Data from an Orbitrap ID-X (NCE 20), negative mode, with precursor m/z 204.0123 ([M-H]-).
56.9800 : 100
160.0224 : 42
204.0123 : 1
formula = C10H7NO2S
precursor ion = C10H6NO2S-
fragments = 160.0224 C9H6NS-
groups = carboxylic acid; benzene ring
smiles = C(=O)(O)c1cc(-c2ccccc2)ns1
